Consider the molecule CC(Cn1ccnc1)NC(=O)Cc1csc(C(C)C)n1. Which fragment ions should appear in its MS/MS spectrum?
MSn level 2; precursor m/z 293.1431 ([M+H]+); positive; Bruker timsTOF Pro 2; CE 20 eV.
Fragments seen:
mz,intensity
167.0646,9
225.1065,100
227.1032,6
293.1439,6
CCS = 168.2
